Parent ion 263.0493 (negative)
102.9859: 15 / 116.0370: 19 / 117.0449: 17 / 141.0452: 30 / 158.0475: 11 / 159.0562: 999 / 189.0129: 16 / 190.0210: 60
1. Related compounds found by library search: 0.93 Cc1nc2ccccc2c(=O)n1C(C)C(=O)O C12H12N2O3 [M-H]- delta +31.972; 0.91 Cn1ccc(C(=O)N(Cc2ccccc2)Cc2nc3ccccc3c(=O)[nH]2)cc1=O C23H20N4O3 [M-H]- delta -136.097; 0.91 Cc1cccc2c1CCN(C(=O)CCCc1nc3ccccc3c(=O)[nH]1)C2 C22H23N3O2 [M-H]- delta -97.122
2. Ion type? [M-H]-
3. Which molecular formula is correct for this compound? C12H12N2O3S
4. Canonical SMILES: CC(SCc1nc2ccccc2c(=O)[nH]1)C(=O)O
5. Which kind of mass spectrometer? Bruker timsTOF Pro 2
6. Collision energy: 40 eV
7. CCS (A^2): 227.2
